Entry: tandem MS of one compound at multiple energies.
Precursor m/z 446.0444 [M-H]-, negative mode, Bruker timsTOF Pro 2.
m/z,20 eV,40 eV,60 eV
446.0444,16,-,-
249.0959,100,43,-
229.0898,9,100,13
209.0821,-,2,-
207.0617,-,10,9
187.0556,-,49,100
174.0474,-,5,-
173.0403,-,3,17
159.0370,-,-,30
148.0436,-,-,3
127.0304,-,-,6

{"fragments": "249.0959 C12H11F2N4-, 229.0898 C12H10FN4-, 159.0370 C9H4FN2-", "formula": "C19H16BrF2N5O", "smiles": "O=C(Nc1ccc(Br)cc1)N1CCn2c(Cc3cccc(F)c3F)nnc2C1"}
